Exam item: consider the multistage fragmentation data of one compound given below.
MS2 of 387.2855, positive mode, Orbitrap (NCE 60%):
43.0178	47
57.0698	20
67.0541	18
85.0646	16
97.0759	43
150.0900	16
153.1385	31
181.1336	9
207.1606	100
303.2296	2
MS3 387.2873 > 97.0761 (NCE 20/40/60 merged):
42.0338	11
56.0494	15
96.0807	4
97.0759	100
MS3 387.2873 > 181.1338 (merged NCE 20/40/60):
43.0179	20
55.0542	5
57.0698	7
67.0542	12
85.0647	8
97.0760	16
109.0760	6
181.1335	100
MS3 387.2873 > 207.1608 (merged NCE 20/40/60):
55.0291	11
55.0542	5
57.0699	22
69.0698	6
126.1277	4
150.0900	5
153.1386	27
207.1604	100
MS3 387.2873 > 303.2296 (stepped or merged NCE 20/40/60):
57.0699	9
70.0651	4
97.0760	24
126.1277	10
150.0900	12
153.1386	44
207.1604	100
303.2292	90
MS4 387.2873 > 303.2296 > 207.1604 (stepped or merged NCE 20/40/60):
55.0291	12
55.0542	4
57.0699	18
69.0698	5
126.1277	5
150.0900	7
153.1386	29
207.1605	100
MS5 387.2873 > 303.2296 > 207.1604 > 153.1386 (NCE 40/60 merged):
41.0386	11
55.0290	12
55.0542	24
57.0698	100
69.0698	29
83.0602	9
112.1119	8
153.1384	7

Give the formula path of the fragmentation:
C21H35N6O+ -(C16H26N4O)-> C5H9N2+
C21H35N6O+ -(C10H16N2O)-> C11H19N4+
C21H35N6O+ -(C5H8O)-> C16H27N6+ -(C5H8N2)-> C11H19N4+ -(C2H2N2)-> C9H17N2+
Adduct	[M+H]+
Formula	C21H34N6O
Smiles	Cc1cc(C)n(Cc2nnc(N3CCC(C(C)(C)C)C3)n2CC2CCCO2)n1
